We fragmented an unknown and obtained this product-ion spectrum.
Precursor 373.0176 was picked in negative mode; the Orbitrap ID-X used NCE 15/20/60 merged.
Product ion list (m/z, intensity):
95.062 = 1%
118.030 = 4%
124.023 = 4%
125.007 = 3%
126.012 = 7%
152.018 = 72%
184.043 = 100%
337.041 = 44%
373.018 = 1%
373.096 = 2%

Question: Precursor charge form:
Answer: [M+Cl]-
Question: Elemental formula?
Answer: C15H15ClN2O3S
Question: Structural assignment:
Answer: c1c(Cl)cccc1NC(=O)Nc1sc(C)c(C)c1C(=O)OC
Question: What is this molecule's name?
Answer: methyl 2-{[(3-chloroanilino)carbonyl]amino}-4,5-dimethyl-3-thiophenecarboxylate
